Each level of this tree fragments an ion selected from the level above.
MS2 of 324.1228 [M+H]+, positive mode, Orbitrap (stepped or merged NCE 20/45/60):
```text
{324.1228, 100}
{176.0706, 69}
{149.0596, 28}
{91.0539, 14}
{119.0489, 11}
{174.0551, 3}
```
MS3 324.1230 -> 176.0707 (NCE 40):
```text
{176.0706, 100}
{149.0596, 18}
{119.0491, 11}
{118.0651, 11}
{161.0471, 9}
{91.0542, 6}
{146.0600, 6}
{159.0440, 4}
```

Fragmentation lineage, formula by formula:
C19H18NO4+ -(C9H8O2)-> C10H10NO2+
- Elemental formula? C19H17NO4
- Class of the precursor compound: Protoberberine alkaloids and derivatives
- What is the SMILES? c1cc2c(c3c1CC1c4cc5c(cc4CCN1C3)OCO5)OCO2
- What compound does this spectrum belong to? (S)-Stylopine
- Which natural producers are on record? Chelidonium majus, Corydalis yanhusuo, Fumaria parviflora, Fumaria indica and 49 more
